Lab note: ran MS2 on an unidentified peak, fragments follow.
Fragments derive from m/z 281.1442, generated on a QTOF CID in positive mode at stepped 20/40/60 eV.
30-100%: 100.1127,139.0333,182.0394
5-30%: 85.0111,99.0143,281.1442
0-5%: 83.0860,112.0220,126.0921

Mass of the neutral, [M+H]+ basis: 281.1442 - 1.0073 = 280.1369 Da
Got 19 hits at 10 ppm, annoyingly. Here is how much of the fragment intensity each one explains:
C10H21FN4O2S 0.0 ppm, 31%
C11H25N2O2PS -1.8 ppm, 31%
C13H20N4OS +4.1 ppm, 100%
C12H22ClFN2O2 +5.5 ppm, 62%
We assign C13H20N4OS, which fits the MS/MS peaks best (+4.1 ppm; RDBE = 6).
Peak-by-peak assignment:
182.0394 C7H8N3OS+, loss of C6H13N
139.0333 C6H7N2S+, loss of C7H14N2O
126.0921 C7H12NO+, loss of C6H9N3S
100.1127 C6H14N+, loss of C7H7N3OS
Rough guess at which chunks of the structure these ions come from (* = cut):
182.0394 *C(=O)NCc1nnc(C2CC2)s1
139.0333 *Cc1nnc(C2CC2)s1
126.0921 *C(=O)N1CC(C)(CC)C1
100.1127 *N1CC(C)(CC)C1
Identified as N-[(5-cyclopropyl-1,3,4-thiadiazol-2-yl)methyl]-3-ethyl-3-methylazetidine-1-carboxamide (C13H20N4OS); SMILES: CCC1(C)CN(C(=O)NCc2nnc(C3CC3)s2)C1
